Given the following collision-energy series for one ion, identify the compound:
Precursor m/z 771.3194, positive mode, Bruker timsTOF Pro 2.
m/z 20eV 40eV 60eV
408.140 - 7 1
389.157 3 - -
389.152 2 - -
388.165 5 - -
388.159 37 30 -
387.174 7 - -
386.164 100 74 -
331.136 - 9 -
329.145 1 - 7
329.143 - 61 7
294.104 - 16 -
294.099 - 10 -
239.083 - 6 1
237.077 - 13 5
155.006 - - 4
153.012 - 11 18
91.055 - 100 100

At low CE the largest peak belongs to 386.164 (C21H25ClN3O2+); by high CE, 91.055 (C7H7+) is largest.
Adduct	[2M+H]+
Formula	C21H24ClN3O2
Smiles	Cc1ccc(Cl)cc1C(=O)N1CCN(C(=O)N(C)Cc2ccccc2)CC1
